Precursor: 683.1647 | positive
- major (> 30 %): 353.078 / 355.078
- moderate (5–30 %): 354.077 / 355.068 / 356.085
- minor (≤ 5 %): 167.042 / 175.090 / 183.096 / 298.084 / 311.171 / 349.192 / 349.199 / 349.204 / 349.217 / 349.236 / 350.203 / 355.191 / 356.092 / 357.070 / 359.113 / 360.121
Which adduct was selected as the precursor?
[2M+Na]+
Determine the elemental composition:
C16H15ClN4O2
Formula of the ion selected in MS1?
C32H30Cl2N8NaO4+
MS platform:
Bruker timsTOF Pro 2
CE:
stepped 20/40/60 eV
Collision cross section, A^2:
247.1
